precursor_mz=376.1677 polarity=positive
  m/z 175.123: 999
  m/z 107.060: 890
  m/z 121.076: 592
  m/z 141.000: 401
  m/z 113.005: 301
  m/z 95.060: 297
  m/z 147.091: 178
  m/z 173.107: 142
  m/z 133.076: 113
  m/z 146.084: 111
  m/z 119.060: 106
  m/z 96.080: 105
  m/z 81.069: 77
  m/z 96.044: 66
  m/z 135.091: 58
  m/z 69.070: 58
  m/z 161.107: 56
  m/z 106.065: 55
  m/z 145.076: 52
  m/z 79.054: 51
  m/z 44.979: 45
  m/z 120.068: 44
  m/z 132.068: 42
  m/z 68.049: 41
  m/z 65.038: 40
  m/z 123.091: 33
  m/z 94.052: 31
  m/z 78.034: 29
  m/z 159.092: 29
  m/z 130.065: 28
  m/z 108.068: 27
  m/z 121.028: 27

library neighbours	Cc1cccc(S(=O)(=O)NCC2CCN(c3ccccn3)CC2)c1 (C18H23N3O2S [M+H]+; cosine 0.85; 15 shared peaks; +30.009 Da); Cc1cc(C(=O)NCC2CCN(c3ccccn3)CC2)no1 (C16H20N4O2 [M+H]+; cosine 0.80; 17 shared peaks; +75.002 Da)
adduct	[M+H]+
candidate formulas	C12H28ClFN5O3P (+0.5 ppm), C22H21F4N (-1.6 ppm), C19H25N3O3S (-3.3 ppm), C15H26F4NO3P (+4.7 ppm), C14H23ClFN7O2 (+4.9 ppm); 41 CHNOPSFCl formulas within 5 ppm
formula	C19H25N3O3S
fragments	175.123 C11H15N2+, 141.000 C6H5O2S+, 121.076 C7H9N2+, 113.005 C5H5OS+, 107.060 C6H7N2+
smiles	CCOc1ccccc1S(=O)(=O)NCC1CCN(c2ccccn2)CC1
instrument	Orbitrap ID-X
collision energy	60% (normalized)
